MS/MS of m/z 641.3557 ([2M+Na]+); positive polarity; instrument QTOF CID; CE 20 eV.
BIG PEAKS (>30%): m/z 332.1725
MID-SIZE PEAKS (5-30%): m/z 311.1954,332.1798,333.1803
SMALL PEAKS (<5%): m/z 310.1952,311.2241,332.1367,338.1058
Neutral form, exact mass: 309.1841. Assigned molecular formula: C19H23N3O.
